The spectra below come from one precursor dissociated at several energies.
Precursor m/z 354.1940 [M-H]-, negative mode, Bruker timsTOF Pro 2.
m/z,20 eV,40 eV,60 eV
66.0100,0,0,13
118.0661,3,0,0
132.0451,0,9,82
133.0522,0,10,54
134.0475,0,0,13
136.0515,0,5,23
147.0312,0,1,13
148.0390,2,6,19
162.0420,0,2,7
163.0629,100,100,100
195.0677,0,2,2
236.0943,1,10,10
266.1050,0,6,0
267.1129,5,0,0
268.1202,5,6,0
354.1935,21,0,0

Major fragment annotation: 236.0943 C13H10N5-; 163.0629 C7H7N4O-; 147.0312 C6H3N4O-; 133.0522 C6H5N4-
From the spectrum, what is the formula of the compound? C19H25N5O2
Structural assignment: c1(N(Cc2ccccc2)CC(C)(O)CC)cc(COC)nc2ncnn12
